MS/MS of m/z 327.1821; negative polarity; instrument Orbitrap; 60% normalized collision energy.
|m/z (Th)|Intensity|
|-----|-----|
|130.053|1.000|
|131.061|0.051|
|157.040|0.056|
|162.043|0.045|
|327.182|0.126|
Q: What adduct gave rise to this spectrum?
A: [M-H]-
Q: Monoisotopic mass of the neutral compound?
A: 328.1899
Q: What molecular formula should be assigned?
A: C18H24N4O2
Q: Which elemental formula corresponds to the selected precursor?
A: C18H23N4O2-
Q: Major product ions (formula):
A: 157.040 C9H5N2O-; 131.061 C8H7N2-; 130.053 C8H6N2-
Q: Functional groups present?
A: amide; tertiary amine; benzene ring; piperidine; morpholine; pyrazole
Q: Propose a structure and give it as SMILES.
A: C1CC2OCCN(C(=O)Cc3ccc4cn[nH]c4c3)C2CN1CC
